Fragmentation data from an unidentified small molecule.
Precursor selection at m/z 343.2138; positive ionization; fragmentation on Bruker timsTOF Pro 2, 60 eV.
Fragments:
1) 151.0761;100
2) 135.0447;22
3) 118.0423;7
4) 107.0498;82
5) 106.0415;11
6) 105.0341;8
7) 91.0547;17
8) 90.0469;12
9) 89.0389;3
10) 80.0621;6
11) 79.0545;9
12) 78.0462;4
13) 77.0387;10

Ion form [M+H]+; neutral M computed as 343.2138 - 1.0073 = 342.2065.
Elemental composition C19H26N4O2 (+2.8 ppm, RDBE 9), picked from 33 formulas within 10 ppm.
Which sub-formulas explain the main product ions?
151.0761 C9H11O2+, loss of C10H16N4
135.0447 C8H7O2+, loss of C11H20N4
107.0498 C7H7O+, loss of C12H20N4O; hydroxybenzyl
106.0415 C5H4N3+, loss of C14H23NO2
91.0547 C7H7+, loss of C12H20N4O2; benzyl/tropylium
90.0469 C7H6+, loss of C12H21N4O2
77.0387 C6H5+, loss of C13H22N4O2; phenyl
Record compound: 6-{1-[(3,4-dimethoxyphenyl)methyl]pyrrolidin-2-yl}-N,N-dimethylpyridazin-3-amine [C19H26N4O2] COc1ccc(CN2CCCC2c2ccc(N(C)C)nn2)cc1OC
